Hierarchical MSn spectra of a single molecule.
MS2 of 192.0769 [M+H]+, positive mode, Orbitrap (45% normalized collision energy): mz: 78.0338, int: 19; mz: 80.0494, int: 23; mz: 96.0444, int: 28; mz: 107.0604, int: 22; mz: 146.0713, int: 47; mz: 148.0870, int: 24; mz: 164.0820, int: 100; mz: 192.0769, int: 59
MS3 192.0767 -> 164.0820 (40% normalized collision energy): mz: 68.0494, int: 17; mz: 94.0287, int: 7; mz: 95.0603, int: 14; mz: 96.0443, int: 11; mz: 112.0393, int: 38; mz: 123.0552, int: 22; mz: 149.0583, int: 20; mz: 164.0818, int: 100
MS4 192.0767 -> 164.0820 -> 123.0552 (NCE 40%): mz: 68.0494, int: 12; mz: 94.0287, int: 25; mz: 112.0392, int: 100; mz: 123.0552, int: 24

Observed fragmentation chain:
C9H10N3O2+ -(CO)-> C8H10N3O+ -(C2H3N)-> C6H7N2O+
Question: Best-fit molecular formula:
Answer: C9H9N3O2
Question: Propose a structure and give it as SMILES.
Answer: C(=O)(O)c1cnc2c(c1)c(C)nn2C
Question: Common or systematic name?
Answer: 1,3-dimethyl-1H-pyrazolo[3,4-b]pyridine-5-carboxylic acid
